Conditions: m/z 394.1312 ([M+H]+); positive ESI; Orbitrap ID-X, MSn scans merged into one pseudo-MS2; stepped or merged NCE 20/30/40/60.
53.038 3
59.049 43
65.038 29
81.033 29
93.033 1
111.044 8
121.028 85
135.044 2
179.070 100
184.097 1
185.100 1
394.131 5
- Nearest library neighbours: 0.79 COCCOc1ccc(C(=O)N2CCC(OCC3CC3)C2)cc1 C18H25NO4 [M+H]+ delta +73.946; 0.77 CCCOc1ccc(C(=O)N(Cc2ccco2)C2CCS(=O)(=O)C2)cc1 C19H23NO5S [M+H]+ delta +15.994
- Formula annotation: C19H23NO6S
- Identify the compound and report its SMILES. C(c1ccco1)S(=O)(=O)C1CCN(C(=O)c2ccc(OCCOC)cc2)C1
